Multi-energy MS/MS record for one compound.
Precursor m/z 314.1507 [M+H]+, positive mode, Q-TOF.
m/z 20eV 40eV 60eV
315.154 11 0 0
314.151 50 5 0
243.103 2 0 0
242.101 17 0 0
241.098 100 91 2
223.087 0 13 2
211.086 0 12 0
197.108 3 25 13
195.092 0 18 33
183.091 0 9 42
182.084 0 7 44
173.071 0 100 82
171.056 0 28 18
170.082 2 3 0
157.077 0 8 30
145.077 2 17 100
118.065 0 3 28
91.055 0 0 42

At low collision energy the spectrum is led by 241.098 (C14H13N2O2+); at high energy, 145.077 (C9H9N2+) takes over.
Fragments: 241.098 C14H13N2O2+; 223.087 C14H11N2O+; 211.086 C13H11N2O+; 197.108 C13H13N2+; 195.092 C13H11N2+; 183.091 C12H11N2+; 173.071 C10H9N2O+; 171.056 C10H7N2O+
Formula: C17H19N3O3
Smiles: O=C(C1CCOC1c1nccn1-c1ccccc1)N1CC(O)C1
Name: 1-[(2R,3R)-2-(1-phenyl-1H-imidazol-2-yl)oxolane-3-carbonyl]azetidin-3-ol
